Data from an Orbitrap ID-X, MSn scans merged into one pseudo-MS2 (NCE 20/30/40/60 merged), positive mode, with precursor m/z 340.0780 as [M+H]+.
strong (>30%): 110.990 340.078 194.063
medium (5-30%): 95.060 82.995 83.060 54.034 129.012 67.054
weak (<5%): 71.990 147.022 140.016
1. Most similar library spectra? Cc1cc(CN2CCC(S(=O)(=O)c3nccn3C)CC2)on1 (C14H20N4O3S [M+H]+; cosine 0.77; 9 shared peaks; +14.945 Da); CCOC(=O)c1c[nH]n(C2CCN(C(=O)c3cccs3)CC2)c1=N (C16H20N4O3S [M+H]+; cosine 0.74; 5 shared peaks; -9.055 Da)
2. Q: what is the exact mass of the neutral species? 339.0711
3. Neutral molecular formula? C14H17N3O3S2
4. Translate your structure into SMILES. Cn1ccnc1S(=O)(=O)C1CCN(C(=O)c2ccsc2)CC1
